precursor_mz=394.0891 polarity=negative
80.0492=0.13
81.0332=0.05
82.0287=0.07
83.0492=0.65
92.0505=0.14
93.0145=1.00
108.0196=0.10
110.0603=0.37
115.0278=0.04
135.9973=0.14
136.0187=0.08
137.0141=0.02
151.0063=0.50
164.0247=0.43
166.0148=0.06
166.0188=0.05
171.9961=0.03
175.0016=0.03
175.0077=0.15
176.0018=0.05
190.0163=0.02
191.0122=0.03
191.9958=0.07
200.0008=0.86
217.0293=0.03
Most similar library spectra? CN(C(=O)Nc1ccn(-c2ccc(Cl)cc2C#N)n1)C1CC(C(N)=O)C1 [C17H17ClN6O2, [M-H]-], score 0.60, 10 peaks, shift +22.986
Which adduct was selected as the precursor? [M-H]-
What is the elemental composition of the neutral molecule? C17H16ClF2N5O2
Q: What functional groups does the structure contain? nitrile, urea, benzene ring, morpholine, pyrazole, aryl chloride
SMILES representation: CC1(C(F)F)CN(C(=O)Nc2ccn(-c3ccc(Cl)cc3C#N)n2)CCO1
Instrument: Bruker timsTOF Pro 2
Which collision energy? 60 eV
Collision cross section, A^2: 206.7
